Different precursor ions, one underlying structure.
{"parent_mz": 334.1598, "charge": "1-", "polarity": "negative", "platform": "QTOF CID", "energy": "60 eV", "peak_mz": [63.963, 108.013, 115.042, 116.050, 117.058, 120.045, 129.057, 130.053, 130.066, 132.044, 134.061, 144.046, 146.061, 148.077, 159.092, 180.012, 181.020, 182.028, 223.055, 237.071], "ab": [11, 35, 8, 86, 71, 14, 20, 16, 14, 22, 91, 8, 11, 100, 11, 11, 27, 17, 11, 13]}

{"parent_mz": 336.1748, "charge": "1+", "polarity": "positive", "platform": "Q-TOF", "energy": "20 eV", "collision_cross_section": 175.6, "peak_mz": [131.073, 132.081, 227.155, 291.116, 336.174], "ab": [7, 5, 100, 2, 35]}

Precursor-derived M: 335.1671 from 334.1598 as [M-H]-, 335.1675 from 336.1748 as [M+H]+.
formula: C17H25N3O2S
fragments: from the [M-H]- precursor, 181.020 C8H7NO2S-, 129.057 C9H7N-, 117.058 C8H7N-, 116.050 C8H6N-, 108.013 C2H6NO2S-
smiles: S(=O)(=O)(NCC)c1ccc2c(c1)N(CC(C)(C)CCC#N)CC2
